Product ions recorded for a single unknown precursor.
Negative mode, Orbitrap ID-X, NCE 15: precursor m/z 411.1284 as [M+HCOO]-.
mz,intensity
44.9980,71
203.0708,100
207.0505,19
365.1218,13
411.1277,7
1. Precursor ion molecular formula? C19H23O10-
2. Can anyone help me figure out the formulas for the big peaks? 365.1218 C18H21O8-; 207.0505 C7H11O7-; 203.0708 C12H11O3-; 44.9980 CHO2-
3. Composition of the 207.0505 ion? C7H11O7-
4. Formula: C18H22O8
5. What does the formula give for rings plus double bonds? 8
6. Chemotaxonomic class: Carbohydrates and carbohydrate conjugates
7. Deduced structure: C=C(C)C1Cc2cc(C(=O)OC3OC(CO)C(O)C(O)C3O)ccc2O1
